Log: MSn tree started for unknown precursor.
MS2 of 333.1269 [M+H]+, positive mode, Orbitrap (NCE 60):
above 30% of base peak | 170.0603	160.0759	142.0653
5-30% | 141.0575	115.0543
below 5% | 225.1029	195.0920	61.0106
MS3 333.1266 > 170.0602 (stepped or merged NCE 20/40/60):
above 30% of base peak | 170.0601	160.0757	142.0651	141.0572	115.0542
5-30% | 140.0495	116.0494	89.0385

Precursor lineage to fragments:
C17H21N2O3S+ -(C6H13NO2S)-> C11H8NO+
Question: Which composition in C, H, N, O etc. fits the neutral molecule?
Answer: C17H20N2O3S
Question: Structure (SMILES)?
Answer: COC(=O)C(CCSC)NC(=O)c1cccc(-n2cccc2)c1
